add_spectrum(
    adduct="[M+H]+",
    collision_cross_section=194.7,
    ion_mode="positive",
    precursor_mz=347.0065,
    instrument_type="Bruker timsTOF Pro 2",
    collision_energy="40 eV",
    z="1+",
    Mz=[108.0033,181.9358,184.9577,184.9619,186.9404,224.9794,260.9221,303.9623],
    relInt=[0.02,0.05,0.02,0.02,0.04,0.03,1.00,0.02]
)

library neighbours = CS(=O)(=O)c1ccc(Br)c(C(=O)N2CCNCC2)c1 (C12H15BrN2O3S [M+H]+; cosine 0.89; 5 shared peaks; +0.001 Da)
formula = C12H15BrN2O3S
precursor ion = C12H16BrN2O3S+
fragments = 260.9221 C8H6BrO3S+; 224.9794 C9H8BrNO+; 181.9358 C7H3BrO+
smiles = CS(=O)(=O)c1cc(C(=O)N2CCNCC2)ccc1Br
